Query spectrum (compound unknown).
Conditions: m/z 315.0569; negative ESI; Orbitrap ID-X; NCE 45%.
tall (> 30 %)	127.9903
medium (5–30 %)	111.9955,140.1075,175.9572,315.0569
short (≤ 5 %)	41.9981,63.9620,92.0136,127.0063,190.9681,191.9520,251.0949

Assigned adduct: [M-H]-. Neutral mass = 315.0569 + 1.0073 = 316.0642 Da.
formula_candidates=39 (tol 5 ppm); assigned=C13H17ClN2O3S; error=-2.1 ppm; rdbe=6
What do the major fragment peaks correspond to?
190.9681 C5H4ClN2O2S-, loss of C8H12O
175.9572 C5H3ClNO2S-, loss of C8H13NO
140.1075 C8H14NO-, loss of C5H2ClNO2S
111.9955 C5H3ClN-, loss of C8H13NO3S
All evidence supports C13H17ClN2O3S with the connectivity CC1(C)CCCC1C(=O)NS(=O)(=O)c1cncc(Cl)c1.
